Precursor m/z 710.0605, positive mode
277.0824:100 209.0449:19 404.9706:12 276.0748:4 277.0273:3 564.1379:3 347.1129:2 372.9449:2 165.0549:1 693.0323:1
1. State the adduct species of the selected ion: [M+NH4]+
2. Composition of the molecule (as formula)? C28H24N2O11S4
3. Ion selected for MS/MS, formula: C28H28N3O11S4+
4. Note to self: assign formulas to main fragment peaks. 277.0273 C12H9N2O4S+
5. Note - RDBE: 18
6. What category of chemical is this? Diphenylethers
7. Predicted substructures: ester; lactam; aldehyde; phenol; alcohol; methoxy; benzene ring
8. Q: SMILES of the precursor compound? O=C(OC1C=COC=C2C1N1C(=O)C3(OC)SSSSC1(C(=O)N3C)C2O)c1ccc(OC)c(Oc2cc(C=O)ccc2O)c1
9. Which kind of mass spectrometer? Orbitrap ID-X
10. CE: NCE 15%
